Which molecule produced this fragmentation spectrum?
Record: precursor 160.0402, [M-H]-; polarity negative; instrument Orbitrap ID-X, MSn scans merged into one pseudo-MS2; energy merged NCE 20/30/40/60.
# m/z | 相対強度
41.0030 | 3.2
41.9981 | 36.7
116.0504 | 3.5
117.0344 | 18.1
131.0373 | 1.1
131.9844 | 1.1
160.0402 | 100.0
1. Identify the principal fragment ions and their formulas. 116.0504 C8H6N-, 41.9981 CNO-
2. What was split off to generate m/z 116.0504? CO2
3. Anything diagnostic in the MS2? 41.9981 = cyanate
4. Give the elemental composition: C9H7NO2
5. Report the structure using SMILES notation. c1ccc(O)c2cc[nH]c(=O)c12
6. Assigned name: 1,5-isoquinolinediol
